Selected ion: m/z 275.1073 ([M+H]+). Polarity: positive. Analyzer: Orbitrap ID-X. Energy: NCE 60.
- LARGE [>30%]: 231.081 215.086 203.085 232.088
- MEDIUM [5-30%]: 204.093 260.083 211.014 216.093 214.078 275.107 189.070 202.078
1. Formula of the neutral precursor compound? C19H14O2
2. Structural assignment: C=C=CC(=O)c1ccccc1C#Cc1ccc(OC)cc1
